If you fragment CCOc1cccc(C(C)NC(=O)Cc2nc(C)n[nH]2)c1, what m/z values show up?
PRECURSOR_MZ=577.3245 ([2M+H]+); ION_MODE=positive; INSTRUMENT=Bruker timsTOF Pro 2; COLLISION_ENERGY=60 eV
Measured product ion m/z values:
TALL:
121.065 [C8H9O+], 124.051 [C5H6N3O+], 149.096 [C10H13O+]
MEDIUM:
96.055 [C4H6N3+], 141.079
SHORT:
77.041, 91.056, 96.059, 105.070 [C8H9+], 214.101
Ion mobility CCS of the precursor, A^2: 228.3
